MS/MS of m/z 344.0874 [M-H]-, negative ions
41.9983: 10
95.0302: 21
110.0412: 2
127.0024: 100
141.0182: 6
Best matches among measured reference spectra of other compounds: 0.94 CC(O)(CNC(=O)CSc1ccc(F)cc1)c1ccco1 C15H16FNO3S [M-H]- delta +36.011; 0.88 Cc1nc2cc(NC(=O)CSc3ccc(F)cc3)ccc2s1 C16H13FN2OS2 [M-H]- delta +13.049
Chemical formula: C17H16FN3O2S
Formula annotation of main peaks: 127.0024 C6H4FS-, 95.0302 C6H4F-, 41.9983 CNO-
Name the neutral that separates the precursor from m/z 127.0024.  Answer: C11H11N3O2
Are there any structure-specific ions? 41.9983 = cyanate
What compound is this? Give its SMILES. Cn1nccc1-c1ccc(CNC(=O)CSc2ccc(F)cc2)o1
Which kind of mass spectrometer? Orbitrap ID-X
Collision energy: NCE 60%
